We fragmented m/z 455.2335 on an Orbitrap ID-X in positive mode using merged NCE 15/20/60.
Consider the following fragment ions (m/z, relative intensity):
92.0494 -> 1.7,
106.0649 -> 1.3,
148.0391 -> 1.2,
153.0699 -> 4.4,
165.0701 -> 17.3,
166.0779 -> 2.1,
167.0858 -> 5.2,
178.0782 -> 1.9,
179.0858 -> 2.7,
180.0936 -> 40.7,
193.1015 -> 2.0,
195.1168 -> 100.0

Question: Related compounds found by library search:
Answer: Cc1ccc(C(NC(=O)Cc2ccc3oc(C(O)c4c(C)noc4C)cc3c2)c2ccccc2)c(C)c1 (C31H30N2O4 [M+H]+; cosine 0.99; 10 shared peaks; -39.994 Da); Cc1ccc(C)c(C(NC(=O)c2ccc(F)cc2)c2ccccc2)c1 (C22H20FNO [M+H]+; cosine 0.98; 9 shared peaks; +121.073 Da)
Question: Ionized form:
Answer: [M+H]+
Question: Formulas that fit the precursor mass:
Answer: C14H34N10O3S2 (+1.2 ppm), C29H30N2O3 (+1.3 ppm), C27H35O4P (-2.4 ppm), C19H28F6N6 (-3.8 ppm); 74 CHNOPSFCl formulas within 5 ppm
Question: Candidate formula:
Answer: C29H30N2O3
Question: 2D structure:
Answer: Cc1ccc(C(NC(=O)Cc2ccc(OCc3c(C)noc3C)cc2)c2ccccc2)c(C)c1
